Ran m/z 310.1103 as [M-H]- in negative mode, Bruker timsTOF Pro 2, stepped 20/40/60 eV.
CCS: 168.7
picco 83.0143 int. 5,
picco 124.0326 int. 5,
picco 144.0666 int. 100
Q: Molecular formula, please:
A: C15H18FNO5
Q: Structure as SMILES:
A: COc1ccc(F)cc1CC(=O)N1CCOCC1CC(=O)O
